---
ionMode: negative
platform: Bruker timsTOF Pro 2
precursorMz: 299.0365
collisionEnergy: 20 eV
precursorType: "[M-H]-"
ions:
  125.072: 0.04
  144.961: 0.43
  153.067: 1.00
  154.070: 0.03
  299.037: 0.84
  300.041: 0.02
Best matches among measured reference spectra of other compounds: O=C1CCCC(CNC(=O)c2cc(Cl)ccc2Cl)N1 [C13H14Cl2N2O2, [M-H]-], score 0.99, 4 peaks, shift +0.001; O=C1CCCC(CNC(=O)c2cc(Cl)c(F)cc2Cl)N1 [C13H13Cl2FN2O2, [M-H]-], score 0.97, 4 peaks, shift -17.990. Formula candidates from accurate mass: C10H17ClO6S (+1.1 ppm), C13H14Cl2N2O2 (+1.8 ppm), C13H9N4O3P (+8.5 ppm), C15H10FN2O2P (-8.7 ppm); 68 CHNOPSFCl formulas within 10 ppm. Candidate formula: C13H14Cl2N2O2. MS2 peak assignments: 153.067 C7H9N2O2-; 144.961 C6H3Cl2-; 125.072 C6H9N2O-. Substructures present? amide; lactam; benzene ring; aryl chloride. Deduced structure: O=C1CCCC(CNC(=O)c2cccc(Cl)c2Cl)N1.
